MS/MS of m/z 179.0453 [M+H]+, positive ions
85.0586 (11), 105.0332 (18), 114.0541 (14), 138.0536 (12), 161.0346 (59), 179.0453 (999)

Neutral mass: 178.0378. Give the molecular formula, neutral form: C8H6N2O3. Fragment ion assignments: 161.0346 C8H5N2O2+. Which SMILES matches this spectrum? O=C(O)c1cc(-c2ccco2)[nH]n1. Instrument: Orbitrap ID-X. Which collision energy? 20% (normalized).
